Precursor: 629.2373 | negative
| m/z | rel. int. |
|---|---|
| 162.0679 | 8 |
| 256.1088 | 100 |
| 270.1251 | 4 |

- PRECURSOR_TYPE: [2M-H]-
- Top-ranked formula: C16H17N3O4
- What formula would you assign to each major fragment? 270.1251 C15H16N3O2-, 256.1088 C14H14N3O2-, 162.0679 C8H8N3O-
- Compound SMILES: Cc1c(C2CC2)n[nH]c1NC(=O)c1cccc(OCC(=O)O)c1
- Instrument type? Bruker timsTOF Pro 2
- Collision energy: 60 eV
- CCS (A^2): 240.6
